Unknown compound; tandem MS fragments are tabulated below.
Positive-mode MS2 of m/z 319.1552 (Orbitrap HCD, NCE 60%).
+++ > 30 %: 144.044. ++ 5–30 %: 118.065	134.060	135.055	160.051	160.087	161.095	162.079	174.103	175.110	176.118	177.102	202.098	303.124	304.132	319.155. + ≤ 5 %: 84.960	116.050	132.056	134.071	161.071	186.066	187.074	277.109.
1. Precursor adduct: [M+H]+
2. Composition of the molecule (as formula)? C19H18N4O
3. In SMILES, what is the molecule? CC(C)c1nc2ccc(NC(=O)c3cccc4[nH]ccc34)cc2[nH]1
4. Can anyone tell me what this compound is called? EiM08-38465
